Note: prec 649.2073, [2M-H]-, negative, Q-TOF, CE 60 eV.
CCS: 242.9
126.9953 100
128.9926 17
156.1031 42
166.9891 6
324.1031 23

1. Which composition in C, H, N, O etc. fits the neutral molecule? C16H20ClNO4
2. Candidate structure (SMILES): OC(=O)CCC1CCCN(C(=O)COc2ccccc2Cl)C1
